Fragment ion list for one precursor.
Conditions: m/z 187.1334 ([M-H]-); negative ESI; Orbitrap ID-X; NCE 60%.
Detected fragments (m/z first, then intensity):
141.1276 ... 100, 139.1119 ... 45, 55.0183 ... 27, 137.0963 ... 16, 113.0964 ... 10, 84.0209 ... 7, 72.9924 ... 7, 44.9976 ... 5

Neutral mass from [M-H]-: 187.1334 + 1.0073 = 188.1407 Da.
Restricting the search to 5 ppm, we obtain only C10H20O3 (deviation -3.0 ppm, RDBE 1).
Annotated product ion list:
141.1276 C9H17O-, loss of formic acid (or H2O + CO) (CH2O2)
139.1119 C9H15O-, loss of CH4O2
137.0963 C9H13O-, loss of CH6O2
113.0964 C7H13O-, loss of C3H6O2 (methyl acetate or propionic acid)
84.0209 C4H4O2-, loss of C6H15O
72.9924 C2HO3-, loss of C8H18
55.0183 C3H3O-, loss of C7H16O2
44.9976 CHO2-, loss of C9H18O
Putative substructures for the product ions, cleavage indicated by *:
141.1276 *C(O)CCCCCCCC
113.0964 *CCCCCCC(*)O
72.9924 *C(O)C(=O)O
55.0183 *CCC(*)O
We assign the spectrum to hydroxydecanoic acid, formula C10H20O3, SMILES CCCCCCCCC(O)C(=O)O.
Structural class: Organic acids and derivatives > Hydroxy acids and derivatives
